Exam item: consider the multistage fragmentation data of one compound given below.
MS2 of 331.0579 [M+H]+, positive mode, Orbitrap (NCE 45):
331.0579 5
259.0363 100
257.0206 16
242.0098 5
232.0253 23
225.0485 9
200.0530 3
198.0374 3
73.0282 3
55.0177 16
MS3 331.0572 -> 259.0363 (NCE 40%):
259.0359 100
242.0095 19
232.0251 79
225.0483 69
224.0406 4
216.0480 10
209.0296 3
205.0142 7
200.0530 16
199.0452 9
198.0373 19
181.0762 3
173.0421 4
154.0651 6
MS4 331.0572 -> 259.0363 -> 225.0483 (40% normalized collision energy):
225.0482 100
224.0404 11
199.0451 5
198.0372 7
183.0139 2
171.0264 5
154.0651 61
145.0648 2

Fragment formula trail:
C16H15N2O2S2+ -(C3H4O2)-> C13H11N2S2+ -(H2S)-> C13H9N2S+
Formula	C16H14N2O2S2
Class	Organoheterocyclic compounds / Thienopyrimidines
Smiles	Cc1ccc(-c2csc3ncnc(SCCC(=O)O)c23)cc1
Name	TTP 22
